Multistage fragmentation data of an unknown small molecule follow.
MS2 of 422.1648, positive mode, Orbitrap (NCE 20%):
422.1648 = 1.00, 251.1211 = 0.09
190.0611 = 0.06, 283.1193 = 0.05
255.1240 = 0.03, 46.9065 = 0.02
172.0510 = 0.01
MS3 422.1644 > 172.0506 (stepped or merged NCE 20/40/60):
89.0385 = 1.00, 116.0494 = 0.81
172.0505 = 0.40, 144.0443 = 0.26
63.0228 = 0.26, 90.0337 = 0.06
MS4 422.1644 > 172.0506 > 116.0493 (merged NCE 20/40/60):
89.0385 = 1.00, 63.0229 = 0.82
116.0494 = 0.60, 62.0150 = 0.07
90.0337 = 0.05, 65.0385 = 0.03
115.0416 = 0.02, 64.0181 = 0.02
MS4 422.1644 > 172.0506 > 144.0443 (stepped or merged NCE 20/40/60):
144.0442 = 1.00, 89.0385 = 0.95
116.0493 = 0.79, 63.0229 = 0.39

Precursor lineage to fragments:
C22H24N5O2S+ -(C13H18N2OS)-> C9H6N3O+ -(CN2O)-> C8H6N+
C22H24N5O2S+ -(C13H18N2OS)-> C9H6N3O+ -(N2)-> C9H6NO+
ADDUCT	[M+H]+
FORMULA	C22H23N5O2S
SMILES	c1cnccc1-c1cc(C(=O)N2CCC(C(=O)Nc3cccc(SC)c3)CC2)[nH]n1
NAME	N-[3-(METHYLSULFANYL)PHENYL]-1-[5-(PYRIDIN-4-YL)-1H-PYRAZOLE-3-CARBONYL]PIPERIDINE-4-CARBOXAMIDE
